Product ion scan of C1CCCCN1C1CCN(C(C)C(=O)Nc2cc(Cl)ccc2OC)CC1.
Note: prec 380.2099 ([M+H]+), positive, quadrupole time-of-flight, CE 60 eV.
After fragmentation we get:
> 69.070 9,
> 84.081 19,
> 98.097 71,
> 107.073 11,
> 110.097 43,
> 112.112 9,
> 117.058 9,
> 124.113 5,
> 134.060 7,
> 138.129 8,
> 149.084 10,
> 154.006 45,
> 155.014 100,
> 170.037 88,
> 177.080 14,
> 184.053 13
CCS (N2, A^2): 191.5
